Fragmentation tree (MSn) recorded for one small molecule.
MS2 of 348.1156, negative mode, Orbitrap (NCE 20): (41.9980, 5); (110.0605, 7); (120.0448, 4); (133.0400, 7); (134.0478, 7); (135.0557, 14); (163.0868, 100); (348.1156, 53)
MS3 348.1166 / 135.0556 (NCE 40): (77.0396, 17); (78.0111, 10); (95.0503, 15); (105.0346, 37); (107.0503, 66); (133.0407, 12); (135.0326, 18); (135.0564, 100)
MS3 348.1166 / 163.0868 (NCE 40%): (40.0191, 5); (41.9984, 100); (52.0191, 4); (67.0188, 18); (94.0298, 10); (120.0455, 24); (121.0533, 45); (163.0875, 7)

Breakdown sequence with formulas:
C17H16F2N3O3-, minus C10H9F2NO2 gives C7H7N2O-
C17H16F2N3O3-, minus C8H5F2NO2 gives C9H11N2O-
State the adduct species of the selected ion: [M-H]-. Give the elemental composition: C17H17F2N3O3. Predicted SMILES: CC(C(=O)Nc1cccc(OC(F)F)c1)n1nc2c(cc1=O)CCC2.
